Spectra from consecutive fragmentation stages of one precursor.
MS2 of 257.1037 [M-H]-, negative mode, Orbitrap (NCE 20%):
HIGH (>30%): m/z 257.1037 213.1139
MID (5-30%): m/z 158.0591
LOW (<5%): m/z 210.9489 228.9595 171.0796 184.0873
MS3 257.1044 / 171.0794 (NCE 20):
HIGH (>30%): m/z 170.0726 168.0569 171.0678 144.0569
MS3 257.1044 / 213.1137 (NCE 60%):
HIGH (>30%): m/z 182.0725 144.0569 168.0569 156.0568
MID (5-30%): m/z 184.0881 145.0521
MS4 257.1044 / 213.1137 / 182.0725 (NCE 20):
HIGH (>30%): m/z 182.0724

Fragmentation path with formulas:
C13H13N4O2-, minus C3H4NO2 gives C10H9N3-
C13H13N4O2-, minus CO2 gives C12H13N4-, minus CH5N gives C11H8N3-
{"formula": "C13H14N4O2", "smiles": "O=C(O)C1CCN(c2ccc3nccnc3n2)CC1"}
